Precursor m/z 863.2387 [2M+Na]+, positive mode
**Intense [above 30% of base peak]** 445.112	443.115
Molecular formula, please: C24H21ClN2O3. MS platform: Bruker timsTOF Pro 2. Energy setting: 20 eV. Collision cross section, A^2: 286.1.
